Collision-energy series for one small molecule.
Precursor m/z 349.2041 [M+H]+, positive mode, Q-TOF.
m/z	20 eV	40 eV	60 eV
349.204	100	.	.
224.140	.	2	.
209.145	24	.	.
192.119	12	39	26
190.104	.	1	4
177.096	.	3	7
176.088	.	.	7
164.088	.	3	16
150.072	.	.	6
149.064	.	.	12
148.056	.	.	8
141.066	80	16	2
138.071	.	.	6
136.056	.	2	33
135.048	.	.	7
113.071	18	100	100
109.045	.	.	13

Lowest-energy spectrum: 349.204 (C18H26FN4O2+) on top. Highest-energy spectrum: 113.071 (C5H9N2O+) on top.
- Composition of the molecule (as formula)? C18H25FN4O2
- Proposed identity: N-[1-(4-fluoro-2-methylphenyl)piperidin-3-yl]-2-(2-oxo-1,3-diazinan-1-yl)acetamide
- Annotation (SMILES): Cc1cc(F)ccc1N1CCCC(NC(=O)CN2CCCNC2=O)C1
